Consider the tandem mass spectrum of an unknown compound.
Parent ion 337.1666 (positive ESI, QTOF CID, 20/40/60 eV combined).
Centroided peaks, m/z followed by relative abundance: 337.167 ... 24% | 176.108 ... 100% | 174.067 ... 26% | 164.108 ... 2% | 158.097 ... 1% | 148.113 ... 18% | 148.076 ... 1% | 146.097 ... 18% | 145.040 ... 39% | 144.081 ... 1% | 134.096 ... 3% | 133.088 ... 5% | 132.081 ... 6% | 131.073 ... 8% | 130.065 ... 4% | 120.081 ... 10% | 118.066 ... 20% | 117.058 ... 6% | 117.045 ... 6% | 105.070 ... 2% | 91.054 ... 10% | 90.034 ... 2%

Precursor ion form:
[M+H]+
Composition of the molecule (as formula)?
C19H20N4O2
What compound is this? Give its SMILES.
O=C(NCc1ccccc1N1CCOCC1)c1cn2ccccc2n1
State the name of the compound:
N-{[2-(morpholin-4-yl)phenyl]methyl}imidazo[1,2-a]pyridine-2-carboxamide
